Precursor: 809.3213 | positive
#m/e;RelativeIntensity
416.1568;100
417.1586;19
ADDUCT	[2M+Na]+
FORMULA	C20H22F3N3O2
INSTRUMENT	Bruker timsTOF Pro 2
COLLISION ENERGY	40 eV
CCS	253.2
